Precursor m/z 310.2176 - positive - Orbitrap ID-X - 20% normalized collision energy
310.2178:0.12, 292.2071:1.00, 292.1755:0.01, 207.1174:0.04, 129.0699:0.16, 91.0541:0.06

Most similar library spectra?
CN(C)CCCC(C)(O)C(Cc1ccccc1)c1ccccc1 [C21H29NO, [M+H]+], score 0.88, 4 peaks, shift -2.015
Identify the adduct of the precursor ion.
[M+H]+
Composition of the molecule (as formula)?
C21H27NO
Which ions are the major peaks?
292.2071 C21H26N+; 207.1174 C16H15+; 129.0699 C10H9+; 91.0541 C7H7+
Ontology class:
Diphenylmethanes
Contained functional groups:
alcohol, tertiary amine, benzene ring, piperidine
Can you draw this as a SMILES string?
C1CCCCN1CCCC(O)(c1ccccc1)c1ccccc1
What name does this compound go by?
Diphenidol
